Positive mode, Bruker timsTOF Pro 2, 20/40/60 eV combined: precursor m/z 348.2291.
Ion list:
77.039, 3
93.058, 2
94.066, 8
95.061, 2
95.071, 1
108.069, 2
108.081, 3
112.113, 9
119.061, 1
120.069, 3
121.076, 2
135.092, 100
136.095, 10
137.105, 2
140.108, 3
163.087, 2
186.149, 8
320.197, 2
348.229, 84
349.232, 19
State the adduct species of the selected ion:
[M+H]+
Write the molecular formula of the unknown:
C19H29N3O3
Structure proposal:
CCOC(=O)C1(C(C)C)CCN(C(=O)C2CCCc3nn(C)cc32)C1
